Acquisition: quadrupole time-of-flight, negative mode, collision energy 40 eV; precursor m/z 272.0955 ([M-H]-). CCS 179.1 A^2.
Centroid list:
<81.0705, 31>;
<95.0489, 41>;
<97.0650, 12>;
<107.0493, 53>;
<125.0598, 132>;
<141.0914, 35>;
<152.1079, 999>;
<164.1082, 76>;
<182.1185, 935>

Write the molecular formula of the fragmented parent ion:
C12H18NO4S-
Key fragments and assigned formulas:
182.1185 C10H16NO2-; 164.1082 C10H14NO-; 152.1079 C9H14NO-; 125.0598 C7H9O2-; 107.0493 C7H7O-; 95.0489 C6H7O-; 81.0705 C6H9-
Molecular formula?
C12H19NO4S
Rings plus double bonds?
4
Which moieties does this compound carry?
carboxylic acid; amide; thioether
Compound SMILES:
O=C(CCC1CCCO1)NC1(C(=O)O)CCSC1
